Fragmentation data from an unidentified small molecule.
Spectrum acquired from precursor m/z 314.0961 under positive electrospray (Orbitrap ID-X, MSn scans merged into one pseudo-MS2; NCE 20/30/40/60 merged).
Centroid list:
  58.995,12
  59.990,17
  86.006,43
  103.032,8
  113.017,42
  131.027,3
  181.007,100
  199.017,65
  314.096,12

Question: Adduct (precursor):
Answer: [M+H]+
Question: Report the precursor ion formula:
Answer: C16H16N3O2S+
Question: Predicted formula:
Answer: C16H15N3O2S
Question: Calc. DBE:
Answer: 11
Question: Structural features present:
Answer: amide, thioether, benzene ring, pyrimidine
Question: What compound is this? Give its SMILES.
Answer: CC1Cc2ccccc2N1C(=O)c1cnc2n(c1=O)CCS2
